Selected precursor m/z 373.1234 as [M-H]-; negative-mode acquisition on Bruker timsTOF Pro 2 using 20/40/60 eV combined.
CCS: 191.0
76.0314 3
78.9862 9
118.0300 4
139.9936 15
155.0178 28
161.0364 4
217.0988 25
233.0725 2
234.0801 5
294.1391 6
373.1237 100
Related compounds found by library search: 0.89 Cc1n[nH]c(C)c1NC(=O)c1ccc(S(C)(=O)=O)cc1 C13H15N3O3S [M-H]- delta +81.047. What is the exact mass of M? 374.1300. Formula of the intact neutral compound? C19H22N2O4S. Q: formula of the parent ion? C19H21N2O4S-. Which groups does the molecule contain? amide, sulfone, benzene ring. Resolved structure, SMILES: CC(C)CNC(=O)c1ccccc1NC(=O)c1ccc(S(C)(=O)=O)cc1.
